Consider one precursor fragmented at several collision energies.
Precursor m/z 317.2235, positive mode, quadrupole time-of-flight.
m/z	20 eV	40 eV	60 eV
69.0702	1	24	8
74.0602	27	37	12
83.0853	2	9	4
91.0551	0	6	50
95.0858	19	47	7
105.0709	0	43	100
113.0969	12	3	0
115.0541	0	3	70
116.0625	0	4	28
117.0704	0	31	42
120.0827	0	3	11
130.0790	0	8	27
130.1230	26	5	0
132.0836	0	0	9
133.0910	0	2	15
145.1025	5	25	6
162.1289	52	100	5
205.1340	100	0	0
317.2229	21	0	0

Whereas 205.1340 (C12H17N2O+) is the most intense fragment under gentle conditions, 105.0709 (C8H9+) prevails under harsh ones.
Q: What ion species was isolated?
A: [M+H]+
Q: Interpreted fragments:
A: 205.1340 C12H17N2O+, 162.1289 C11H16N+, 145.1025 C11H13+, 133.0910 C9H11N+, 130.1230 C7H16NO+, 130.0790 C10H10+, 120.0827 C8H10N+, 117.0704 C9H9+
Q: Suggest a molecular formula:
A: C19H28N2O2
Q: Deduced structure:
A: Cc1ccccc1C1(CNC(=O)NC2CCOC(C)(C)C2)CC1
Q: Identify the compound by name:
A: 1-(2,2-dimethyloxan-4-yl)-3-{[1-(2-methylphenyl)cyclopropyl]methyl}urea
